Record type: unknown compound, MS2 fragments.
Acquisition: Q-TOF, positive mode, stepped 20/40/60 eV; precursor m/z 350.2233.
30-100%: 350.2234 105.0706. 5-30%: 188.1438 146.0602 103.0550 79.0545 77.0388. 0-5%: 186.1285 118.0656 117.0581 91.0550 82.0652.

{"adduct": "[M+H]+", "neutral_mass": "349.2154", "diagnostic_ions": "77.0388 = phenyl", "formula": "C22H27N3O", "rdbe": "11", "smiles": "Cc1ccccc1CN1CCC(NC(=O)c2cccnc2C2CC2)CC1"}
